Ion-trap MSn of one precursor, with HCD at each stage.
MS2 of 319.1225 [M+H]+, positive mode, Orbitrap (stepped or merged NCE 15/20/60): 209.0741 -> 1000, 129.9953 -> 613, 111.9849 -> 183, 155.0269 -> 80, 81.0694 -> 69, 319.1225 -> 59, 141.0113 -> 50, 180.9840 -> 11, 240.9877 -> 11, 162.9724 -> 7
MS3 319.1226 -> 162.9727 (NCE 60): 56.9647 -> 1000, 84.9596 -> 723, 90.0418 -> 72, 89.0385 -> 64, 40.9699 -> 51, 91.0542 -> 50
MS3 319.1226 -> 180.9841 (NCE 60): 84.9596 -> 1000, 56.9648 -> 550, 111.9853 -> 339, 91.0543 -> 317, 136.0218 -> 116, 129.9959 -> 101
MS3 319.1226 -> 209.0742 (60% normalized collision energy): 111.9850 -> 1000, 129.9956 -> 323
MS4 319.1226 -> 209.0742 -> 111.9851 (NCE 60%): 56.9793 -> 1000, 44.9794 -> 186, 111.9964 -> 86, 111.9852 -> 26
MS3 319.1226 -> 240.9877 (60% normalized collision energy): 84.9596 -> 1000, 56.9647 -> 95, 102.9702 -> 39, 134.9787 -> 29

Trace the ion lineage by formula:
C15H19N4O2S+ -(C8H18N3)-> C7HNO2S+
C15H19N4O2S+ -(C5H6N2O)-> C10H13N2OS+ -(C6H11N)-> C4H2NOS+
FORMULA	C15H18N4O2S
SMILES	C1CCC(COc2ncc(C)cn2)CN1C(=O)c1cscn1
